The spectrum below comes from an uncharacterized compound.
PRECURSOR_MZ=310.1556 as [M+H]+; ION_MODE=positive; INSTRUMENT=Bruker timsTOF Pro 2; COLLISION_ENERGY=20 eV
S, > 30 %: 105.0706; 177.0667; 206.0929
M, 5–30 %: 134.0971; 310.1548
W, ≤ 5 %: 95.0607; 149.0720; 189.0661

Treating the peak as [M+H]+ leaves a neutral of 310.1556 - 1.0073 = 309.1483 Da.
Of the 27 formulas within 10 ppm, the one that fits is C18H19N3O2 (+1.9 ppm, RDBE 11).
Which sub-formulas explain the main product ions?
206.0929 C10H12N3O2+, loss of C8H8
189.0661 C10H9N2O2+, loss of C8H11N
177.0667 C9H9N2O2+, loss of C9H11N
134.0971 C9H12N+, loss of C9H8N2O2
105.0706 C8H9+, loss of C10H11N3O2
Fragment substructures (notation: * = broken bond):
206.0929 *N1CC(C(=O)Nc2ccccn2)CC1=O
189.0661 *CC(CC(*)=O)C(=O)Nc1ccccn1
177.0667 *C(=O)CC(*)C(=O)Nc1ccccn1
134.0971 *CN(*)C(C)c1ccccc1
Final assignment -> 5-oxo-1-(1-phenylethyl)-N-(pyridin-2-yl)pyrrolidine-3-carboxamide, C18H19N3O2, CC(c1ccccc1)N1CC(C(=O)Nc2ccccn2)CC1=O
